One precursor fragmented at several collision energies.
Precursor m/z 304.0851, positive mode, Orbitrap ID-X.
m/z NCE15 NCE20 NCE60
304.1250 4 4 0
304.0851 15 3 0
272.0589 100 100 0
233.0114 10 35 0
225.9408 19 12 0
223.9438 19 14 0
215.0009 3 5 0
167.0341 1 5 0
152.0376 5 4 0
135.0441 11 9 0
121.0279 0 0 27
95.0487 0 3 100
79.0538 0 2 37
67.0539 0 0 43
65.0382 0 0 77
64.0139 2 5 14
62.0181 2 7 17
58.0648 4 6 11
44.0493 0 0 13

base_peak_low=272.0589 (C11H14NO5S+); base_peak_high=95.0487 (C6H7O+)
1. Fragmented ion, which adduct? [M+H]+
2. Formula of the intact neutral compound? C12H17NO6S
3. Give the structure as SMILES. COCCN(C)S(=O)(=O)c1ccc(C(=O)O)cc1OC
